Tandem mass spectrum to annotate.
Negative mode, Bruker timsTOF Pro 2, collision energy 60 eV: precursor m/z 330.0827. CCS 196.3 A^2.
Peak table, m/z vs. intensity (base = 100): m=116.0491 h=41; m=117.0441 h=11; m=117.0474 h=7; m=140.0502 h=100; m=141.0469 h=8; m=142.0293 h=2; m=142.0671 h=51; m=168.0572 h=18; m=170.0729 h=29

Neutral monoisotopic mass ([M-H]-): 330.0827 + 1.0073 = 331.0900 Da
65 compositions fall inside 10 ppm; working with C15H14FN5OS (-1.0 ppm; RDBE 11).
Main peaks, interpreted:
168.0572 C10H6N3-, loss of C5H7FN2OS
140.0502 C10H6N-, loss of C5H7FN4OS
Likely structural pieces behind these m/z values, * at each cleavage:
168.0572 *Nc1ccnn1Cc1ccccc1*
Verdict: O=C(NCc1nccs1)Nc1ccnn1Cc1ccccc1F (formula C15H14FN5OS).
